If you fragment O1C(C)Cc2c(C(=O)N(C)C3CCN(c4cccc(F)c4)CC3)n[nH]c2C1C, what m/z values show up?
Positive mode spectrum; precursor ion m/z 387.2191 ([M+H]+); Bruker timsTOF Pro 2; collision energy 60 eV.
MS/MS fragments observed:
(74.0155; 2)|(77.0388; 3)|(95.0297; 36)|(97.0454; 7)|(109.0455; 11)|(122.0408; 100)|(124.0563; 96)|(135.0547; 46)|(136.0566; 42)|(148.0561; 18)|(150.0719; 90)|(162.0720; 13)|(163.0794; 23)|(176.0878; 21)|(178.1037; 97)|(179.0821; 24)
Collision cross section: 194.9
